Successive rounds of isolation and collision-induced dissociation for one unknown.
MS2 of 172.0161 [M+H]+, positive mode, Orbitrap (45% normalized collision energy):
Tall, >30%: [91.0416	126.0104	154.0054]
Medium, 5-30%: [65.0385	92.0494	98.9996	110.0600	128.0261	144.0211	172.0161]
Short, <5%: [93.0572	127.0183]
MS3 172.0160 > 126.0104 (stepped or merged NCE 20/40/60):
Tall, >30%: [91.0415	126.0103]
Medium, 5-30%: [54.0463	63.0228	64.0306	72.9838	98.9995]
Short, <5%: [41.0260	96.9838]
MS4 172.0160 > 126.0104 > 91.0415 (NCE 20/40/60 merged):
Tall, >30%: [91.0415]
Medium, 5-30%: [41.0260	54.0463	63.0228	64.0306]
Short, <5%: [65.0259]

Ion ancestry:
C7H7ClNO2+ -(CH2O2)-> C6H5ClN+ -(Cl)-> C6H5N+
Question: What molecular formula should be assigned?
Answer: C7H6ClNO2
Question: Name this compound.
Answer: 5-Chloro-4-methylnicotinic acid
Question: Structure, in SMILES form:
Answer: Cc1c(Cl)cncc1C(=O)O
